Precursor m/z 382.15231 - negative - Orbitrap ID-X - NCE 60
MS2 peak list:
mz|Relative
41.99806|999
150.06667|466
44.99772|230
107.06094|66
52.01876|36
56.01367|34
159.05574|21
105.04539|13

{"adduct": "[M+HCOO]-", "neutral_mass": "337.1539", "precursor_ion": "C19H20N5O4-", "fragments": "150.06667 C7H8N3O-; 107.06094 C6H7N2-; 41.99806 CNO-", "diagnostic_ions": "41.99806 = cyanate", "formula": "C18H19N5O2", "rdbe": "12", "groups": "amide; benzene ring; pyrazole", "smiles": "CC(Cc1nc(-c2ccccc2)no1)NC(=O)c1n[nH]c2c1CCC2"}
